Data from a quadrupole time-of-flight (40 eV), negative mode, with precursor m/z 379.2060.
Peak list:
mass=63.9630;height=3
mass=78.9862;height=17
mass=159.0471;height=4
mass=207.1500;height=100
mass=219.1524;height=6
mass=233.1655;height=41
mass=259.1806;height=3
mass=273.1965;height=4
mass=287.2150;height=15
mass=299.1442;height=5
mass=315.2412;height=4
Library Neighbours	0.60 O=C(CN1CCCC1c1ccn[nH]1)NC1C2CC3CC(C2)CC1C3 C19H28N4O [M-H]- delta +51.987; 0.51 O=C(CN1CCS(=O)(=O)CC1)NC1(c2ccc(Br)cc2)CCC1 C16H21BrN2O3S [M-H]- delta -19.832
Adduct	[M-H]-
Formula	C20H32N2O3S
Precursor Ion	C20H31N2O3S-
Smiles	O=C(CN1CCS(=O)(=O)CC1C1CCC1)NC1C2CC3CC(C2)CC1C3
Name	N-(adamantan-2-yl)-2-(3-cyclobutyl-1,1-dioxo-1lambda6-thiomorpholin-4-yl)acetamide
